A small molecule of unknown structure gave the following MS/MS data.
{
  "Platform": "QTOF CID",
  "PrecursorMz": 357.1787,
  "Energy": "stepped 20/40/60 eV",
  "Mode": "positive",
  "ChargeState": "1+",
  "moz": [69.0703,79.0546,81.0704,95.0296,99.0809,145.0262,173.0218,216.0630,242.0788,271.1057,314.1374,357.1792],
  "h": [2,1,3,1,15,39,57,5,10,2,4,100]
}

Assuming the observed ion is [M+H]+, M is 357.1787 - 1.0073 = 356.1714 Da.
formula_candidates=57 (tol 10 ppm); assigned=C18H23F3N2O2; error=+0.7 ppm; rdbe=7
Peak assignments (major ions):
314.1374 C16H19F3NO2+, loss of C2H5N
242.0788 C12H11F3NO+, loss of C6H13NO
216.0630 C10H9F3NO+, loss of C8H15NO
173.0218 C8H4F3O+, loss of C10H20N2O
145.0262 C7H4F3+, loss of C11H20N2O2
99.0809 C6H11O+, loss of C12H13F3N2O
81.0704 C6H9+, loss of C12H15F3N2O2
Substructures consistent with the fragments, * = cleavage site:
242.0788 *CCN(CC*)C(=O)c1ccc(C(F)(F)F)cc1
173.0218 *C(=O)c1ccc(C(F)(F)F)cc1
145.0262 *c1ccc(C(F)(F)F)cc1
99.0809 *CC1CCOCC1
Top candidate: 1-[(oxan-4-yl)methyl]-4-[4-(trifluoromethyl)benzoyl]piperazine, C18H23F3N2O2, SMILES O=C(c1ccc(C(F)(F)F)cc1)N1CCN(CC2CCOCC2)CC1
